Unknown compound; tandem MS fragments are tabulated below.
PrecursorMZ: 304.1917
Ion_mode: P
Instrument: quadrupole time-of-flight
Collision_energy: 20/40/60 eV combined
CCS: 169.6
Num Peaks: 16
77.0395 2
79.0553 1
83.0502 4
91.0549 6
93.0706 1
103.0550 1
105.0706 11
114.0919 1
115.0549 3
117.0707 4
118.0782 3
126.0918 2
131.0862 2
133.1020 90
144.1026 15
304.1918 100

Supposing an [M+H]+ ion, M works out to 304.1917 - 1.0073 = 303.1844 Da.
There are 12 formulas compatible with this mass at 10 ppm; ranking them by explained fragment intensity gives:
C18H25NO3 +3.2 ppm, 99%
C12H26N5O2P +6.6 ppm, 93%
C11H22FN7O2 +8.3 ppm, 93%
C18H25NO3 was retained as the molecular formula: +3.2 ppm, RDBE 7, best fragment agreement.
Breaking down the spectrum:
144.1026 C7H14NO2+, loss of C11H12O
133.1020 C10H13+, loss of C8H13NO3
118.0782 C9H10+, loss of C9H16NO3
117.0707 C9H9+, loss of C9H17NO3
105.0706 C8H9+, loss of C10H17NO3
91.0549 C7H7+, loss of C11H19NO3; benzyl/tropylium
83.0502 C5H7O+, loss of C13H19NO2
Bond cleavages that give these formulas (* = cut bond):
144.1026 *N1CCOCC12CCOC2
133.1020 *Cc1c(C)cc(C)cc1C
118.0782 *c1c(C)cc(C)cc1C
117.0707 *c1c(C)cc(C)cc1C
Pretty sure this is 1-{2,9-dioxa-6-azaspiro[4.5]decan-6-yl}-2-(2,4,6-trimethylphenyl)ethan-1-one, C18H25NO3, SMILES c1(C)cc(C)cc(C)c1CC(=O)N1CCOCC12CCOC2.
